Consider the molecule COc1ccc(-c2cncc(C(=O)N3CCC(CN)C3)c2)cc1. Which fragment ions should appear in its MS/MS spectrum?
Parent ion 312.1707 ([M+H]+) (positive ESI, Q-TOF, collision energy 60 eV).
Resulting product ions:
(141.058, 100)
(169.053, 77)
(114.047, 20)
(142.042, 17)
(127.055, 14)
(128.062, 14)
(140.050, 14)
(157.066, 13)
Ion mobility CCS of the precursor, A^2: 183.2
